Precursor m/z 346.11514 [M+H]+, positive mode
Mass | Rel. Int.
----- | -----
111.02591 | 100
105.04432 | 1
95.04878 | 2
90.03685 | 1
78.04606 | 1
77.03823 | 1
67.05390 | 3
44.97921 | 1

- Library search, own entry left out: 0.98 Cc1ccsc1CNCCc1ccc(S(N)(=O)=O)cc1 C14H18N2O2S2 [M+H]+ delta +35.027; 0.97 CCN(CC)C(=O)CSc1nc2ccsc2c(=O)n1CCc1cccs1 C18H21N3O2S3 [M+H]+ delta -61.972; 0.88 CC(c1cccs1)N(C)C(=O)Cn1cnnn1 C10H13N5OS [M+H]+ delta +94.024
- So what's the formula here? C16H19N5S2
- MS2 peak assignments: 111.02591 C6H7S+
- Translate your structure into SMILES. Cc1ccsc1CNCCCSc1nnnn1-c1ccccc1
- Instrument: Orbitrap ID-X
- Collision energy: NCE 60%
